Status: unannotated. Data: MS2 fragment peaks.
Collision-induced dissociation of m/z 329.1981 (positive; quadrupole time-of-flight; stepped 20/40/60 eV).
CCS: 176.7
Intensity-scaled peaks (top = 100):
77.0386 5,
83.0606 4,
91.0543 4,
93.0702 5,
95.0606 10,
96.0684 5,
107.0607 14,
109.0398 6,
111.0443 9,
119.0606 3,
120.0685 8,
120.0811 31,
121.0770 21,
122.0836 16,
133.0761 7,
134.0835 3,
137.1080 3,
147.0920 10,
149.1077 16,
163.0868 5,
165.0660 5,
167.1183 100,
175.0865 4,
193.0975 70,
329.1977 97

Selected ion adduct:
[M+H]+
Molecular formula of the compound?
C18H24N4O2
Any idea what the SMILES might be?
Cc1cc(C)c(CNC(=O)C2CCCOC2c2nccn2C)cn1
